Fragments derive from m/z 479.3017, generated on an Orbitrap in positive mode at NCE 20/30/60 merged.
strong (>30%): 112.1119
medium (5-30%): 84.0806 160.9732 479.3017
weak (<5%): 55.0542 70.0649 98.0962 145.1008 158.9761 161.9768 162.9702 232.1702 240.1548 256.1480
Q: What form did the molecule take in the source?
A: [M+H]+
Q: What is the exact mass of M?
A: 478.2944
Q: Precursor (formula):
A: C28H39N4O3+
Q: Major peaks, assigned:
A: 112.1119 C7H14N+, 84.0806 C5H10N+
Q: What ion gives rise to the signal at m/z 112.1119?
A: C7H14N+
Q: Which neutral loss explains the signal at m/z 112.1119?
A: C21H25N3O3
Q: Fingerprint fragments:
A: 84.0806 = tetrahydropyridinium (piperidine type)
Q: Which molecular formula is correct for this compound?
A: C28H38N4O3
Q: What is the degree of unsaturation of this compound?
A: 12
Q: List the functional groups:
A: methoxy; tertiary amine; aniline nitrogen; benzene ring; pyridine; piperidine; pyrrolidine
Q: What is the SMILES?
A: COc1cc2c(NC3CCN(C)CC3)cc(-c3ccc(C)o3)nc2cc1OCCCN1CCCC1
